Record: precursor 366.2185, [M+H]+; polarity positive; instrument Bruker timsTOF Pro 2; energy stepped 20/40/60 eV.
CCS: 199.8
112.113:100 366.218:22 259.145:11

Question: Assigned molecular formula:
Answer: C22H27N3O2
Question: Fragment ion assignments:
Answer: 259.145 C15H19N2O2+, 112.113 C7H14N+
Question: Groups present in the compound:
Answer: amide, tertiary amine, benzene ring
Question: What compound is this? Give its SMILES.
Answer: O=C(CN1CCCCCC1)Nc1ccccc1C(=O)NCc1ccccc1
